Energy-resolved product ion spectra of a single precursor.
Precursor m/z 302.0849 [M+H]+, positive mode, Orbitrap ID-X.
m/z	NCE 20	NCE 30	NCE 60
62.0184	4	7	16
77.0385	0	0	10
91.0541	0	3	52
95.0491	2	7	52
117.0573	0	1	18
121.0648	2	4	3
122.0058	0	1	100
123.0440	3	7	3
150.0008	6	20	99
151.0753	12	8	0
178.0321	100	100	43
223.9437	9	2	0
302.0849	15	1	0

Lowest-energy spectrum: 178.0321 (C9H8NOS+) on top. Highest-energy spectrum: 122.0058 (C6H4NS+) on top.
fragments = 178.0321 C9H8NOS+; 151.0753 C9H11O2+; 150.0008 C7H4NOS+; 122.0058 C6H4NS+; 95.0491 C6H7O+; 91.0541 C7H7+; 77.0385 C6H5+; 62.0184 C2H6S+
formula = C16H15NO3S
smiles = COc1ccccc1OCCSc1nc2ccccc2o1
